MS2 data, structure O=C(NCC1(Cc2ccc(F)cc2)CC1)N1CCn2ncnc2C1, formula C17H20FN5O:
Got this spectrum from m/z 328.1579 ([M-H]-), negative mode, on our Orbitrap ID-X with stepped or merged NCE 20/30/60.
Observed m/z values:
68.025(15)
81.033(38)
82.041(7)
96.056(3)
121.052(4)
123.067(100)
328.157(7)
